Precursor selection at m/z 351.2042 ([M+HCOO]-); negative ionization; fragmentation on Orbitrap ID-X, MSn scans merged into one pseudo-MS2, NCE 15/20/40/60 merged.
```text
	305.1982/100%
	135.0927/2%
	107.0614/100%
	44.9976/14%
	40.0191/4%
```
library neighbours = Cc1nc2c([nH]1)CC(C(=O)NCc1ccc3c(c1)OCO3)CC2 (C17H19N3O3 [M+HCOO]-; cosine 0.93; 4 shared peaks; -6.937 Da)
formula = C16H26N4O2
fragments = 305.1982 C16H25N4O2-, 107.0614 C6H7N2-, 40.0191 C2H2N-
smiles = Cc1nc2c([nH]1)CC(C(=O)NCCCN1CCOCC1)CC2
